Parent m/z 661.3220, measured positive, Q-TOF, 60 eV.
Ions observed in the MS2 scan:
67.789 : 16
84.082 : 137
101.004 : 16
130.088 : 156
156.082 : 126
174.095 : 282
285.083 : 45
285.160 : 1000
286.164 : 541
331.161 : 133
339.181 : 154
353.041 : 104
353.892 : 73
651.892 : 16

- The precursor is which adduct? [2M+H]+
- Best-fit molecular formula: C18H22N2O4
- Determine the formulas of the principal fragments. 285.160 C17H21N2O2+, 156.082 C11H10N+, 130.088 C6H12NO2+, 84.082 C5H10N+
- functional_groups: carboxylic acid, amide, lactam, benzene ring, pyrrolidine
- Report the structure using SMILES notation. Cc1ccc(N2CCC(C(=O)N3CCC(C)(C(=O)O)C3)C2=O)cc1
- Compound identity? 3-methyl-1-[1-(4-methylphenyl)-2-oxopyrrolidine-3-carbonyl]pyrrolidine-3-carboxylic acid
